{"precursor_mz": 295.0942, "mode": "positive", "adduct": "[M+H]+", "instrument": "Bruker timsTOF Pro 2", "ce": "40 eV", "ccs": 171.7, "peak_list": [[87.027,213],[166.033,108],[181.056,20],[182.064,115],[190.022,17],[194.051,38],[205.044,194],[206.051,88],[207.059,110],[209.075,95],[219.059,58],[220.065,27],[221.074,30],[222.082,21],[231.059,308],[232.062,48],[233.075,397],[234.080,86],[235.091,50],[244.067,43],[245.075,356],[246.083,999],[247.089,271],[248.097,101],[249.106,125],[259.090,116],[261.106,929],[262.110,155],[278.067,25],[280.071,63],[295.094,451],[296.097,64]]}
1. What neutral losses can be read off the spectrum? H2S (hydrogen sulfide) to 261.106
2. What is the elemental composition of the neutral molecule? C14H18N2OS2
3. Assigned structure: CC(C)(C)c1cc2c(=O)[nH]c(C3CCCS3)nc2s1
